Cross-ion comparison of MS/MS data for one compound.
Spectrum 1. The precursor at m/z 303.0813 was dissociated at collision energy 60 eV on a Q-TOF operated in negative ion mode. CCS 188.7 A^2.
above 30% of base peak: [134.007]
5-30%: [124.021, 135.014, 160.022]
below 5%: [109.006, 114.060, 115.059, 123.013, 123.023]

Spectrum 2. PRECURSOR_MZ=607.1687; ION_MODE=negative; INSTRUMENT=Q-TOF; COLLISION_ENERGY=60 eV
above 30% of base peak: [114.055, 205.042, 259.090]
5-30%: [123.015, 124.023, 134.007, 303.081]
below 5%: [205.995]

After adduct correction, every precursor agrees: 304.0886 from 303.0813 as [M-H]-, 304.0880 from 607.1687 as [2M-H]-.
Question: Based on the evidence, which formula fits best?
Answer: C15H16N2O3S
Question: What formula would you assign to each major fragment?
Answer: from the [2M-H]- precursor, 134.007 C7H4NS-, 114.055 C5H8NO2-
Question: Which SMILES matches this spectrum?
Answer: O=C(O)C1CCN(C(=O)CCc2nc3ccccc3s2)C1
Question: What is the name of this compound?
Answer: 1-[3-(1,3-benzothiazol-2-yl)propanoyl]pyrrolidine-3-carboxylic acid
